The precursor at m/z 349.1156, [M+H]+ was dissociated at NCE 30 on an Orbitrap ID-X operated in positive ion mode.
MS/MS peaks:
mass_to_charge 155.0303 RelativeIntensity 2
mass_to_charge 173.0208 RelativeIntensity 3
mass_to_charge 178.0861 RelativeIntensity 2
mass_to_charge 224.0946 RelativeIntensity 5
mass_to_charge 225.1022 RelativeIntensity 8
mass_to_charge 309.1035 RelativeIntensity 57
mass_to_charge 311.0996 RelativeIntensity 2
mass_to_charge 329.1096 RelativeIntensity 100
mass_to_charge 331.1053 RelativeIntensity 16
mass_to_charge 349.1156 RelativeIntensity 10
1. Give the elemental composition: C18H15F3N2O2
2. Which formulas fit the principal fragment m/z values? 331.1053 C18H14F3N2O+; 329.1096 C18H15F2N2O2+; 309.1035 C18H14FN2O2+; 225.1022 C14H13N2O+; 224.0946 C14H12N2O+
3. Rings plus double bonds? 11
4. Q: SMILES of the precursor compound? O=C(Nc1cccc(N2CCCC2=O)c1)c1ccc(C(F)(F)F)cc1
